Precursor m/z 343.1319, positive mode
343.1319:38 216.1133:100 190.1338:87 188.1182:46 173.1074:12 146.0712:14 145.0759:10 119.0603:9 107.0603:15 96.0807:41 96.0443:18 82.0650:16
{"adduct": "[M+H]+", "neutral_mass": "342.1247", "candidate_formulas": "C14H24ClFO6 (+0.2 ppm), C18H19ClN4O (-0.3 ppm), C23H18O3 (-2.8 ppm), C12H23FN2O6S (-4.3 ppm), C14H25F2O3PS (+4.7 ppm); 36 CHNOPSFCl formulas within 5 ppm", "formula": "C18H19ClN4O", "rdbe": "11", "groups": "urea; benzene ring; pyridine; pyrrolidine; aryl chloride", "name": "N-(2-chlorophenyl)-5-(pyridin-2-yl)-octahydropyrrolo[3,4-b]pyrrole-1-carboxamide", "smiles": "O=C(Nc1ccccc1Cl)N1CCC2CN(c3ccccn3)CC21", "instrument": "Orbitrap ID-X, MSn scans merged into one pseudo-MS2", "collision_energy": "merged NCE 20/30/40/60"}
